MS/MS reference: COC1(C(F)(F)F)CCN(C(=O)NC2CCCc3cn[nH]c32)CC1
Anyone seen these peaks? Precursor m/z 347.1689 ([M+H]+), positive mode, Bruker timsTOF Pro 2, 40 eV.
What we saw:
94.0658=7, 121.0767=100, 132.0624=8 "C6H8F2N+", 152.0686=22 "C6H9F3N+", 184.0948=13 "C7H13F3NO+"
210.0742=4 "C8H11F3NO2+"
